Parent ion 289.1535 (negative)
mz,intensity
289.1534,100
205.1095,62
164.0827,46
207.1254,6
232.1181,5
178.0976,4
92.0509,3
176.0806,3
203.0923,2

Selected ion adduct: [M-H]-. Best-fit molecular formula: C12H18N8O. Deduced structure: CN(C)c1nc(O)cc(C2CCN(c3nnnn3C)C2)n1. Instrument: Bruker timsTOF Pro 2. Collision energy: stepped 20/40/60 eV. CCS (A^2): 174.4.
